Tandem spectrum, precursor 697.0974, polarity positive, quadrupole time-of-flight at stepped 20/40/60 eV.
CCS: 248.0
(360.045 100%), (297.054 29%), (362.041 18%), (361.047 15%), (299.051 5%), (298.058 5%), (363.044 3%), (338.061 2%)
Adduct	[2M+Na]+
Neutral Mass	337.0539
Formula	C16H16ClNO3S
